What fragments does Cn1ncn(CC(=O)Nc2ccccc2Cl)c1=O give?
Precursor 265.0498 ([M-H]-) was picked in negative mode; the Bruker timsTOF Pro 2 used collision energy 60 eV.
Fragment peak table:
90.036:999 98.036:356 126.011:548 142.038:42
CCS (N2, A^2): 157.6
